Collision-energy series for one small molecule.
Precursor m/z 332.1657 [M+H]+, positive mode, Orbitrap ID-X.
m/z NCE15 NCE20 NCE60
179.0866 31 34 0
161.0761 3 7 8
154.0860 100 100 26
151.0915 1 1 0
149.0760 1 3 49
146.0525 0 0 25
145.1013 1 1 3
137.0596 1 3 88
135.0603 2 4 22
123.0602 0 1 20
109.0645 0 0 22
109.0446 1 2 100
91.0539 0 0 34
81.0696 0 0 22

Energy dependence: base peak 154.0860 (C8H12NO2+) at low CE -> 109.0446 (C7H6F+) at high CE.
Q: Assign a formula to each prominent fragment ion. 179.0866 C11H12FO+; 154.0860 C8H12NO2+; 149.0760 C10H10F+; 146.0525 C10H7F+; 137.0596 C8H9O2+; 135.0603 C9H8F+; 123.0602 C8H8F+; 109.0645 C7H9O+. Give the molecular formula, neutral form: C19H22FNO3. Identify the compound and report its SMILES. CC(C)c1ccoc1C(=O)NC1(c2cccc(F)c2)CCOCC1.
